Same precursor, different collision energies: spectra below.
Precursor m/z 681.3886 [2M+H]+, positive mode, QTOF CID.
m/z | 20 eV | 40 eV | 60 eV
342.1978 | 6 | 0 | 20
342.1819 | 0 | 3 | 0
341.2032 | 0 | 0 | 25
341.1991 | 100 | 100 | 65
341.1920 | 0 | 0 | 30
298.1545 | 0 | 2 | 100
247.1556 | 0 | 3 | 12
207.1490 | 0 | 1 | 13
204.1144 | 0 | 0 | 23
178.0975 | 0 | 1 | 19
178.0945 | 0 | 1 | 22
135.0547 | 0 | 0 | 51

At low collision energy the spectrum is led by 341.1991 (C19H25N4O2+); at high energy, 298.1545 (C17H20N3O2+) takes over.
- Label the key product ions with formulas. 341.1991 C19H25N4O2+; 298.1545 C17H20N3O2+; 247.1556 C13H19N4O+; 207.1490 C12H19N2O+; 204.1144 C11H14N3O+; 178.0975 C9H12N3O+; 135.0547 C7H7N2O+
- Best-fit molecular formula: C19H24N4O2
- Best-matching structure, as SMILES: O=C(c1cc(C2CC2)[nH]n1)N1CCN(CCOc2ccccc2)CC1
